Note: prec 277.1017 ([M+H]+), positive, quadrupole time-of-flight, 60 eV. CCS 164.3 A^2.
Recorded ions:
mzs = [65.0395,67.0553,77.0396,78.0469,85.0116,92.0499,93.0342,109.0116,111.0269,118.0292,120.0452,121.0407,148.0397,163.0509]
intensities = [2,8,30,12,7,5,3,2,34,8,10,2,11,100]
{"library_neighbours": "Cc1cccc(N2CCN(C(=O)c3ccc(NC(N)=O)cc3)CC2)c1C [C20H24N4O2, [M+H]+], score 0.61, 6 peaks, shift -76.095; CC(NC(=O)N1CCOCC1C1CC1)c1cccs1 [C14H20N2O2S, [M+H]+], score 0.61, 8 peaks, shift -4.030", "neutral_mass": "276.0932", "candidate_formulas": "C7H16N8S2 (+1.8 ppm), C14H16N2O2S (+4.3 ppm), C7H16F3N4O2P (-6.8 ppm), C11H14F2N2O4 (+8.2 ppm), C11H17F5S (-9.7 ppm); 39 CHNOPSFCl formulas within 10 ppm", "formula": "C14H16N2O2S", "fragments": "163.0509 C8H7N2O2+; 111.0269 C6H7S+; 77.0396 C6H5+", "groups": "amide, methoxy, aniline nitrogen, benzene ring, thiophene", "smiles": "COc1ccc(C(N)=O)cc1NCCc1cccs1"}
